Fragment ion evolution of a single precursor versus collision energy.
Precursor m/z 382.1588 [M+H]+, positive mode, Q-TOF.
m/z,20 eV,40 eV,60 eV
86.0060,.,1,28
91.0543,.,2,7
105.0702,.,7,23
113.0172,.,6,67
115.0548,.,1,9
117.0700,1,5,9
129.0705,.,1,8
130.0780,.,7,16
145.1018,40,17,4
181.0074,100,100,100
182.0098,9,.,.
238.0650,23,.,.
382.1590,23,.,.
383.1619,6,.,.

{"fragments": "181.0074 C7H5N2O2S+, 145.1018 C11H13+, 130.0780 C10H10+, 113.0172 C4H5N2S+, 105.0702 C8H9+", "formula": "C21H23N3O2S", "smiles": "Cc1ccccc1C1CC(N(C(=O)c2cnc3n(c2=O)CCS3)C2CC2)C1"}
